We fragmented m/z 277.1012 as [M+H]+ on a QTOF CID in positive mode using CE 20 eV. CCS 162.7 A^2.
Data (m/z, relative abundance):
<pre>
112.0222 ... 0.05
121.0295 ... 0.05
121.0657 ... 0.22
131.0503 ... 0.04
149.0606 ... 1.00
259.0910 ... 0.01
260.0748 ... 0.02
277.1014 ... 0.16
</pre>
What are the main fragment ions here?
149.0606 C9H9O2+; 121.0657 C8H9O+; 121.0295 C7H5O2+
Going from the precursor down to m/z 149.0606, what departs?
C5H8N2S
Formula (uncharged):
C14H16N2O2S
Q: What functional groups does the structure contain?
amide, benzene ring, thiazole
Give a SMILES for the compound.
CCOc1ccccc1C(=O)NCc1csc(C)n1
